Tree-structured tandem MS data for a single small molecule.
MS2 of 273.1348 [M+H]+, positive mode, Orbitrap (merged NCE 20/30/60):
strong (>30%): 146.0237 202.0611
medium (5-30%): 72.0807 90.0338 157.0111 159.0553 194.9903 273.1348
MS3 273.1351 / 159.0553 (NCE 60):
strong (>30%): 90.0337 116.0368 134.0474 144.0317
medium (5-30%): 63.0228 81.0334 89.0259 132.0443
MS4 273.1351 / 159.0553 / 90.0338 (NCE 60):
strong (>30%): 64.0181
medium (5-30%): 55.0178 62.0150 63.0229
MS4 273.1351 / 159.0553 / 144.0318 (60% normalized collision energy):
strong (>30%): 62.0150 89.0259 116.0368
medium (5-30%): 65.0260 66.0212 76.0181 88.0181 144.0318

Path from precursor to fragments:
C14H17N4O2+, minus C5H10N2O gives C9H7N2O+, minus C3H3NO gives C6H4N+
C14H17N4O2+, minus C5H10N2O gives C9H7N2O+, minus CH3 gives C8H4N2O+
{"formula": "C14H16N4O2", "smiles": "Cc1nnc(-c2ccc(NC(=O)N3CCCC3)cc2)o1"}
